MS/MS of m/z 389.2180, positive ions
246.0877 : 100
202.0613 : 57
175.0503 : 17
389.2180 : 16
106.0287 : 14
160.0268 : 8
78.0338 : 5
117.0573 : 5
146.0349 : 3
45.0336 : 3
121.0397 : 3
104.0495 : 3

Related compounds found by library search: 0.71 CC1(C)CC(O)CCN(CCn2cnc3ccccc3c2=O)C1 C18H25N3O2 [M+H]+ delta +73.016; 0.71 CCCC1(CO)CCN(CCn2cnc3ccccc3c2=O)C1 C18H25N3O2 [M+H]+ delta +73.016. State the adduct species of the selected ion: [M+H]+. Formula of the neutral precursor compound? C20H28N4O4. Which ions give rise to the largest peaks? 246.0877 C12H12N3O3+, 202.0613 C10H8N3O2+, 175.0503 C9H7N2O2+, 160.0268 C8H4N2O2+, 146.0349 C7H4N3O+. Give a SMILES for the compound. O=C(NCC1(O)CCCCCC1)Nc1ccc2nc(N3CCOCC3)oc2c1. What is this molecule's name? 1-[(1-hydroxycycloheptyl)methyl]-3-[2-(morpholin-4-yl)-1,3-benzoxazol-6-yl]urea. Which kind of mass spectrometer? Orbitrap ID-X, MSn scans merged into one pseudo-MS2. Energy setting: stepped or merged NCE 20/40/45/60.
